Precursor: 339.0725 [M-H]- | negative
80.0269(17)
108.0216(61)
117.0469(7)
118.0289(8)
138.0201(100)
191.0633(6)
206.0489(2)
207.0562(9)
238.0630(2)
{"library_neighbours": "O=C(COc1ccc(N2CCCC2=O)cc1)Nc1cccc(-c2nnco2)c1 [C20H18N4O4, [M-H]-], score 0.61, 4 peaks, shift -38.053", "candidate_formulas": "C16H12N4O5 (-2.9 ppm), C9H17F4N2O5P (-4.0 ppm), C11H15ClF6N2O (+6.1 ppm), C11H17F5O4S (+8.8 ppm), C14H14ClF5N2 (+9.4 ppm); 100 CHNOPSFCl formulas within 10 ppm", "formula": "C16H12N4O5", "precursor_ion": "C16H11N4O5-", "smiles": "O=C(COc1cccc([N+](=O)[O-])c1)Nc1cccc(-c2nnco2)c1", "instrument": "Bruker timsTOF Pro 2", "collision_energy": "60 eV", "ccs": "191.6"}
